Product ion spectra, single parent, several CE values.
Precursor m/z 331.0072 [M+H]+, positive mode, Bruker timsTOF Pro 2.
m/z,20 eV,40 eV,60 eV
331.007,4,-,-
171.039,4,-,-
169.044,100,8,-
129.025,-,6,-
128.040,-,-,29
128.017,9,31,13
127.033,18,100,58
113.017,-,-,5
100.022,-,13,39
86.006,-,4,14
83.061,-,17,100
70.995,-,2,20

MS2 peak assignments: 169.044 C7H9N2OS+, 128.040 C5H8N2S+, 128.017 C5H6NOS+, 127.033 C5H7N2S+, 100.022 C4H6NS+, 86.006 C3H4NS+. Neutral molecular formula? C13H12Cl2N2O2S. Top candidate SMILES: CC(=O)N(C)c1nc(COc2ccc(Cl)c(Cl)c2)cs1.
